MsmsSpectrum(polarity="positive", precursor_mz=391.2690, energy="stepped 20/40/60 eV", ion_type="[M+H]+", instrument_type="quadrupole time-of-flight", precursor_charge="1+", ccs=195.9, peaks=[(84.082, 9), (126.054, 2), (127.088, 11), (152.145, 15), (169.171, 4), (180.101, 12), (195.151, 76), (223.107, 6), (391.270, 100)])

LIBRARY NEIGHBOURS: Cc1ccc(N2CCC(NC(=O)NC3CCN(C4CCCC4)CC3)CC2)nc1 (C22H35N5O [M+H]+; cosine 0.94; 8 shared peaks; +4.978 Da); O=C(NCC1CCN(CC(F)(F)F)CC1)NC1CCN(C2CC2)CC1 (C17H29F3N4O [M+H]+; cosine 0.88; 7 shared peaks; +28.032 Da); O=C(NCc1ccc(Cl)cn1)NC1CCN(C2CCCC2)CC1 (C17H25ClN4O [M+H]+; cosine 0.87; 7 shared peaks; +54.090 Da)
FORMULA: C19H33F3N4O
DIAGNOSTIC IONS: 84.082 = tetrahydropyridinium (piperidine type)
SMILES: O=C(NCC1CCN(CC(F)(F)F)CC1)NC1CCN(C2CCCC2)CC1
NAME: 1-(1-cyclopentylpiperidin-4-yl)-3-{[1-(2,2,2-trifluoroethyl)piperidin-4-yl]methyl}urea
